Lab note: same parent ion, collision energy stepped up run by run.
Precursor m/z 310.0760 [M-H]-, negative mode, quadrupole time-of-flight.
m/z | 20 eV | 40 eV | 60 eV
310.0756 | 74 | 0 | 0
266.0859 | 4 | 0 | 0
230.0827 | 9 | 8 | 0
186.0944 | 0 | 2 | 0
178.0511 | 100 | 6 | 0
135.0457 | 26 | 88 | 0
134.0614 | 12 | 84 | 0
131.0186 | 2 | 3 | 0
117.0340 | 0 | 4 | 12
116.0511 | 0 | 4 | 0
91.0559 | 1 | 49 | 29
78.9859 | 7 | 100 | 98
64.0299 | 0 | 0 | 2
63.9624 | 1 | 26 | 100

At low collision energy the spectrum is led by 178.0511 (C9H8NO3-); at high energy, 63.9624 (O2S-) takes over.
- Key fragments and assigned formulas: 178.0511 C9H8NO3-, 135.0457 C8H7O2-, 134.0614 C8H8NO-, 117.0340 C8H5O-, 91.0559 C7H7-, 78.9859 CH3O2S-, 63.9624 O2S-
- State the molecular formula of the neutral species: C14H17NO5S
- 2D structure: CC1(NC(=O)Cc2cccc(C(=O)O)c2)CCS(=O)(=O)C1
